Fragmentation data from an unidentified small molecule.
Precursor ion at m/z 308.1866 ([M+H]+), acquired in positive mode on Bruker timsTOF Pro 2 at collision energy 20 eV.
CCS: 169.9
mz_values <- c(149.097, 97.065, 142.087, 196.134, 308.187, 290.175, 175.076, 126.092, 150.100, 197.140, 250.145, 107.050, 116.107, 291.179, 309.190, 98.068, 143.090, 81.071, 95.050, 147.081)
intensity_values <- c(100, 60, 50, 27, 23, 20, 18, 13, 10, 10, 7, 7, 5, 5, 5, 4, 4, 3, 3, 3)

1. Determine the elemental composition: C17H25NO4
2. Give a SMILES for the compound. CC(C)(O)C(Oc1ccccc1)C(=O)NCC1CCCOC1
